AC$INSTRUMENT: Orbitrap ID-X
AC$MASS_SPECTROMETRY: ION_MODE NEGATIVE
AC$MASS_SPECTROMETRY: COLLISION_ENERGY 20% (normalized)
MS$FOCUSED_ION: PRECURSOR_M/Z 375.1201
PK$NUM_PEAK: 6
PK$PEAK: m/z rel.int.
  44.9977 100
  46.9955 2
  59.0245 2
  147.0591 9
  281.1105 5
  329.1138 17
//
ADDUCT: [M+HCOO]-
FORMULA: C15H20F2N2O2S
FRAGMENTS: 329.1138 C15H19F2N2O2S-, 281.1105 C14H15F2N2O2-, 147.0591 C5H11N2OS-
SMILES: CSCC(C)NC(=O)NC1CCOC1c1ccc(F)c(F)c1
